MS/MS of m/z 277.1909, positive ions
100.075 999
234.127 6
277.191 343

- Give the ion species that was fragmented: [M+H]+
- What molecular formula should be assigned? C16H24N2O2
- Fragment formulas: 100.075 C5H10NO+
- What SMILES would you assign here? CCc1c(C)[nH]c2c1C(=O)C(CN1CCOCC1)CC2
- Which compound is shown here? Molindone
- Instrument: Orbitrap ID-X
- CE: NCE 20
